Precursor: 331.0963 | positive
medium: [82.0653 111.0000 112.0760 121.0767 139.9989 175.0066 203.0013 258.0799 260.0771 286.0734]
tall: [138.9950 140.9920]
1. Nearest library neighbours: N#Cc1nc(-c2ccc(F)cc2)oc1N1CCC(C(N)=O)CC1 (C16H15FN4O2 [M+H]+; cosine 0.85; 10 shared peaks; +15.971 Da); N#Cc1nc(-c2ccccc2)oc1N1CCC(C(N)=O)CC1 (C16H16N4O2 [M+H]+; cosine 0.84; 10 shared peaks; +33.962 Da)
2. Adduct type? [M+H]+
3. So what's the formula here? C16H15ClN4O2
4. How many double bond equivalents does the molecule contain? 11
5. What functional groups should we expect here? amide, nitrile, benzene ring, piperidine, aryl chloride
6. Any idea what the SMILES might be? c1(N2CCC(C(N)=O)CC2)oc(-c2ccc(Cl)cc2)nc1C#N
7. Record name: 1-[2-(4-chlorophenyl)-4-cyano-1,3-oxazol-5-yl]piperidine-4-carboxamide
8. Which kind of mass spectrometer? Bruker timsTOF Pro 2
9. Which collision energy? 40 eV
10. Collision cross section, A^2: 180.4
